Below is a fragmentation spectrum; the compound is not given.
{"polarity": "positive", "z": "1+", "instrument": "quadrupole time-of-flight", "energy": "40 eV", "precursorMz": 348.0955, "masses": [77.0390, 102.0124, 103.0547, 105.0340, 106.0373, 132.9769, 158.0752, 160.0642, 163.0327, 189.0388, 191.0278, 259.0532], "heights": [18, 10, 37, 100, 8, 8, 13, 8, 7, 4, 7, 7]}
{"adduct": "[M+H]+", "formula": "C15H17N5OS2", "smiles": "CC(C)CNc1nnc(SCc2nnc(-c3ccccc3)o2)s1", "name": "N-(2-methylpropyl)-5-{[(5-phenyl-1,3,4-oxadiazol-2-yl)methyl]sulfanyl}-1,3,4-thiadiazol-2-amine"}
